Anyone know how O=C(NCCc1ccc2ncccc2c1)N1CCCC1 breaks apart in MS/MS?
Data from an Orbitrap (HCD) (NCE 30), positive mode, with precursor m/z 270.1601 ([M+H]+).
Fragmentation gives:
70.0650[2.3]; 72.0807[5.9]; 98.0600[14.2]; 115.0865[2.3]; 143.0732[2.2]
156.0807[77.6]; 199.0867[100.0]; 270.1607[16.1]
